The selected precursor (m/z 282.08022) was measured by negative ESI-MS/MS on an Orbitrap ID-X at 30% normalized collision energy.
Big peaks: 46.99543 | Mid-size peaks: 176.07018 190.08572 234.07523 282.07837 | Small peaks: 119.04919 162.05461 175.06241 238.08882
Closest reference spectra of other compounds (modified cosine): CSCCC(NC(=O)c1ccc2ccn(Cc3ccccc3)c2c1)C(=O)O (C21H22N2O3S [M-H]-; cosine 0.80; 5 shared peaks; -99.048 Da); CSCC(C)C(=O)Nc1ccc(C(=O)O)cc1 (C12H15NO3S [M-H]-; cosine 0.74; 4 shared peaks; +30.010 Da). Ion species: [M-H]-. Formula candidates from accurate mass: C11H19F2NOS2 (-0.4 ppm), C13H17NO4S (-1.2 ppm), C12H15FN3O2P (-3.9 ppm); 12 CHNOPSFCl formulas within 5 ppm. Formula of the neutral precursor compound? C13H17NO4S. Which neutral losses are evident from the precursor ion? CO2 (carbon dioxide) to 238.08882, CH4S (methanethiol) to 234.07523. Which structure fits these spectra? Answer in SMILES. COc1ccc(C(=O)NC(CCSC)C(=O)O)cc1.
